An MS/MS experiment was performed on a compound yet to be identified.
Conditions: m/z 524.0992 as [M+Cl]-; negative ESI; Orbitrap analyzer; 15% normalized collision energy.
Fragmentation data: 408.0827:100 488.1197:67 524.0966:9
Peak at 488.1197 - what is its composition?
C25H22N5O2S2-
Determine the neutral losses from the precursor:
ClH (hydrogen chloride) to 488.1197
Which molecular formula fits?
C25H23N5O2S2
Number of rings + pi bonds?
17
How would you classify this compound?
1,4-benzodiazepines
Which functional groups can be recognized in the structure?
aniline nitrogen, nitrile, sulfonamide, benzene ring, thiophene, imidazole
Report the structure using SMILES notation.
N#Cc1ccc2c(c1)CN(S(=O)(=O)c1cccs1)C(Cc1ccccc1)CN2Cc1cnc[nH]1
